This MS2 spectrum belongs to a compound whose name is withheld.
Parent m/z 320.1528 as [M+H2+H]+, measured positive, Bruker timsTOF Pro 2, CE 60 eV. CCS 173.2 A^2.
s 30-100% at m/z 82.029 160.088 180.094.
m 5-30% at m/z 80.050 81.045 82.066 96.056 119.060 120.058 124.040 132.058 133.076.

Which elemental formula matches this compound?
C14H23NO5S
What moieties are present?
carboxylic acid; amide; sulfone; piperidine
Structure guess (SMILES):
C1CCN(C(=O)C2CCCS2(=O)=O)CC1C(C)(C)C(=O)O
